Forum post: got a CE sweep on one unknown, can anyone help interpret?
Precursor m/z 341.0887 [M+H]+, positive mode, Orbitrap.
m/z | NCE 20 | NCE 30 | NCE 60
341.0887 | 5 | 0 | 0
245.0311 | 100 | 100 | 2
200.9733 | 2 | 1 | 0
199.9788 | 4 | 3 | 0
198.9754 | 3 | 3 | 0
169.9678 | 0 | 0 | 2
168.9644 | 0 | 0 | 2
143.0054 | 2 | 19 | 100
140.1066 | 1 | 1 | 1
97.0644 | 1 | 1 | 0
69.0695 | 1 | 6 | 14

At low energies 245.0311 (C10H11ClFN2S+) dominates the spectrum; 143.0054 (C7H5ClF+) does so at high energies.
1. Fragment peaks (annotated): 245.0311 C10H11ClFN2S+; 143.0054 C7H5ClF+; 69.0695 C5H9+
2. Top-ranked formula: C16H18ClFN2OS
3. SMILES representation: O=C(C1CCCC1)N1CCN=C1SCc1c(F)cccc1Cl
